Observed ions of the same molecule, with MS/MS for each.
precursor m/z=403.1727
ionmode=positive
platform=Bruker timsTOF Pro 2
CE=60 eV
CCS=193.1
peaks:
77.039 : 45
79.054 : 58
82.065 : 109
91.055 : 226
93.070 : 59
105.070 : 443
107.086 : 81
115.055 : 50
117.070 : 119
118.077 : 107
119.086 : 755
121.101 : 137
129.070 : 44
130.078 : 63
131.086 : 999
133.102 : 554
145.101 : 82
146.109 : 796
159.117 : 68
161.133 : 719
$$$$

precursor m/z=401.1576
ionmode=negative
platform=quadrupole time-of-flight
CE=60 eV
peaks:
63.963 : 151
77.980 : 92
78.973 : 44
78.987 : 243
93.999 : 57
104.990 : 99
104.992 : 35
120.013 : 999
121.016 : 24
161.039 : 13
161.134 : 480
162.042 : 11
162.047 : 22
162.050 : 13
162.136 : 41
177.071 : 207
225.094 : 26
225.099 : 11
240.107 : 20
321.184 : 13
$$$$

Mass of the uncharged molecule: 402.1654 from 403.1727 as [M+H]+; 402.1649 from 401.1576 as [M-H]-.
Formula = C18H30N2O4S2
Fragments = from the [M+H]+ precursor, 161.133 C12H17+; 146.109 C11H14+; 145.101 C11H13+; 105.070 C8H9+; 82.065 C5H8N+
Smiles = Cc1cc(C(C)(C)C)cc(C)c1S(=O)(=O)N1CCC(NS(C)(=O)=O)CC1
